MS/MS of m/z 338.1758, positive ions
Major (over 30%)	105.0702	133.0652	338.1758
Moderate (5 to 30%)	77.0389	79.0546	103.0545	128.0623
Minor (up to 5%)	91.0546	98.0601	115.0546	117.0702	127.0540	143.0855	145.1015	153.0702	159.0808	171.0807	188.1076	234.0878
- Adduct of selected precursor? [M+H]+
- Monoisotopic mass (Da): 337.1678
- Formulas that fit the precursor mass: C21H23NO3 (+2.2 ppm), C19H25F2NS (+2.8 ppm), C16H24ClN5O (+4.7 ppm), C16H23F4NO2 (+6.0 ppm), C10H23N7O6 (-7.3 ppm); 36 CHNOPSFCl formulas within 10 ppm
- what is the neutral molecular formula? C21H23NO3
- Formula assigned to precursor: C21H24NO3+
- Characteristic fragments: 77.0389 = phenyl
- Which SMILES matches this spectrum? Cc1ccc(C(=O)N2CCC(c3ccccc3C(=O)O)CC2)cc1C
- Instrument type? Bruker timsTOF Pro 2
- Collision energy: stepped 20/40/60 eV
- Collision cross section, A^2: 186.6
